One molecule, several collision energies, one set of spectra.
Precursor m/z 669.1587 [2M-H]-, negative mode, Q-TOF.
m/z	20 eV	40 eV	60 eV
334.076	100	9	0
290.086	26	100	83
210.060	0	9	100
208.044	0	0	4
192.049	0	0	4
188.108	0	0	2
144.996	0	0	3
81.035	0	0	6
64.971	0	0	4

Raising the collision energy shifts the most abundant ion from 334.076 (C16H16NO5S-) to 210.060 (C10H12NO2S-).
Q: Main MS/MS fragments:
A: 334.076 C16H16NO5S-; 290.086 C15H16NO3S-; 210.060 C10H12NO2S-
Q: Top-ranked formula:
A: C16H17NO5S
Q: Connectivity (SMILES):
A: Cc1oc(C(=O)O)cc1S(=O)(=O)NC(c1ccccc1)C1CC1
